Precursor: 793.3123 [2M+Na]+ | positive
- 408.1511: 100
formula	C18H22F3N3O3
rdbe	8
instrument	Bruker timsTOF Pro 2
collision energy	20 eV
ccs	251.8
